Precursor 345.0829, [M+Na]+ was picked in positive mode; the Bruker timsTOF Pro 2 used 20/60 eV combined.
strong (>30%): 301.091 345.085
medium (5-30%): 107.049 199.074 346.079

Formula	C16H13F3N2O2
Fragments	301.091 C15H13F3N2Na+
Neutral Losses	CO2 (carbon dioxide) to 301.091
Smiles	CC(C)c1nc(C=Cc2cc(F)c(F)c(F)c2)ncc1C(=O)O
